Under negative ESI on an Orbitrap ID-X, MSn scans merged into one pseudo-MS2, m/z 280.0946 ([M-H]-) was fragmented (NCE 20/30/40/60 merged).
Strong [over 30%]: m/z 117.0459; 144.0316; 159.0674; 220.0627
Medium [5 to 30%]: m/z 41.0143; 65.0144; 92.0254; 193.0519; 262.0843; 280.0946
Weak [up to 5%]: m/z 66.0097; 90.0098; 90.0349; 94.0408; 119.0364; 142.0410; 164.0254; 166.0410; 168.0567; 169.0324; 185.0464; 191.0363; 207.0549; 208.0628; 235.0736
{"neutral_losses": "H2O (water) to 262.0843", "formula": "C13H11N7O", "smiles": "Nc1nccnc1C(=O)Nc1ccccc1-c1ncn[nH]1"}
